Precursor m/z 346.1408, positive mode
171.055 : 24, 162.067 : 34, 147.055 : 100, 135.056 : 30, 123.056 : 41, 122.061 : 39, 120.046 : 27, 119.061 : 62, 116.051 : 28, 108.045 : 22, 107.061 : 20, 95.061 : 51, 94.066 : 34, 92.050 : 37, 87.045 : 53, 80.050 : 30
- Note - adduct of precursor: [M+H]+
- Which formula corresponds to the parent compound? C17H19N3O5
- Can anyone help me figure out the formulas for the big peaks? 162.067 C8H8N3O+; 147.055 C8H7N2O+; 123.056 C6H7N2O+; 122.061 C7H8NO+; 95.061 C5H7N2+; 94.066 C6H8N+; 92.050 C6H6N+; 87.045 C4H7O2+
- what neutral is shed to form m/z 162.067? C9H12O4
- Best-matching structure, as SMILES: O=C(Nc1ccc(OCc2noc(C3CC3)n2)cc1)C1COCCO1
- MS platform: Bruker timsTOF Pro 2
- Energy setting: 60 eV
- Collision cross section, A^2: 183.7
